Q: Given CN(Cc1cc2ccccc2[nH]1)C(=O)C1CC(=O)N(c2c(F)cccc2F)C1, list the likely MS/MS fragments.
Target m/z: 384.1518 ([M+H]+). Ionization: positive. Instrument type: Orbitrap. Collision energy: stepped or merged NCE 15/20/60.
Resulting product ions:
large (>30%): 130.0650 [C9H8N+]
medium (5-30%): 267.0940 [C13H13F2N2O2+]
small (<5%): 142.0468 [C7H6F2N+] / 255.0940 [C12H13F2N2O2+]
